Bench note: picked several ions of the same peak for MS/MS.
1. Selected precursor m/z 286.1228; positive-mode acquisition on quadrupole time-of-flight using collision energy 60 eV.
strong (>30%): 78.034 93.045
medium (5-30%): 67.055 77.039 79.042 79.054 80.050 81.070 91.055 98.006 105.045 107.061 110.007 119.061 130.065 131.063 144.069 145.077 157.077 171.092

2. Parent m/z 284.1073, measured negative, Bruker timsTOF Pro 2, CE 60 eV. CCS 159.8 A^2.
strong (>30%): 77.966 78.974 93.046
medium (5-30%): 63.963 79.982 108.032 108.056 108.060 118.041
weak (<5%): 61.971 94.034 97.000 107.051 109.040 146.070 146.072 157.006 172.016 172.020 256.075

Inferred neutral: 285.1155 from 286.1228 as [M+H]+; 285.1146 from 284.1073 as [M-H]-
Question: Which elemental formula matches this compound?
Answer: C12H19N3O3S
Question: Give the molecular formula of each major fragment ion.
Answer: from the [M+H]+ precursor, 157.077 C10H9N2+; 107.061 C6H7N2+; 98.006 C4H4NS+; 93.045 C5H5N2+; 78.034 C5H4N+
Question: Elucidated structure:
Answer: CC1(O)CCCN(c2ncccc2S(N)(=O)=O)CC1
Question: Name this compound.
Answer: 2-(4-hydroxy-4-methylazepan-1-yl)pyridine-3-sulfonamide
